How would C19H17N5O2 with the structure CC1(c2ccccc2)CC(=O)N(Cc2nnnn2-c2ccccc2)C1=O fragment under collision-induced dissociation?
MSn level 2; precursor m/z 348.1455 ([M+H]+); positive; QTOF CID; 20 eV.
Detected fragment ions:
117.0706(38) 131.0497(245) 131.0611(999) 132.0818(65) 145.0654(303) 148.0879(49) 174.0665(46) 174.0920(365) 202.0870(204) 305.1285(716) 320.1401(770) 348.1462(557)
